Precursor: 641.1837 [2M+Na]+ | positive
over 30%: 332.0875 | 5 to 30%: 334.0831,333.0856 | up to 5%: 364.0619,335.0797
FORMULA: C14H19N3OS2
INSTRUMENT: Bruker timsTOF Pro 2
COLLISION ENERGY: 40 eV
CCS: 234.6
